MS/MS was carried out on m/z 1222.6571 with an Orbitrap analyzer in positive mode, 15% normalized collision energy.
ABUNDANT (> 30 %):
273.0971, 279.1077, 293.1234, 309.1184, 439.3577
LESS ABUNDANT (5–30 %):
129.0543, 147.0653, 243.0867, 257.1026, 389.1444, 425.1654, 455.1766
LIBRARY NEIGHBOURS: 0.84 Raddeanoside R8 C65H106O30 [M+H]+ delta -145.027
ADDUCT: [M+NH4]+
NEUTRAL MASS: 1204.6241
FORMULA: C59H96O25
FRAGMENTS: 425.1654 C17H29O12+; 309.1184 C12H21O9+; 293.1234 C12H21O8+; 279.1077 C11H19O8+; 273.0971 C12H17O7+; 243.0867 C11H15O6+; 147.0653 C6H11O4+; 129.0543 C6H9O3+
GROUPS: ester; alcohol; glycoside
SMILES: CC1OC(OC2C(CO)OC(OC(=O)C34CCC(C)(C)CC3C3=CCC5C6(C)CCC(OC7OCC(O)C(O)C7OC7OC(CO)C(O)C(O)C7OC7OC(C)C(O)C(O)C7O)C(C)(C)C6CCC5(C)C3(C)CC4)C(O)C2O)C(O)C(O)C1O
